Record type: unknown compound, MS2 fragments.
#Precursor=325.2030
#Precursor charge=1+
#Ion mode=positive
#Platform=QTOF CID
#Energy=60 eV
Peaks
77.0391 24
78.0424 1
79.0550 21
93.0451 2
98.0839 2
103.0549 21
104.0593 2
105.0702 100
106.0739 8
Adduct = [M+H]+
Formula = C19H24N4O
Smiles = c1cccc(CN2CCCN(C(=O)c3cnc(C)cn3)CC2)c1C
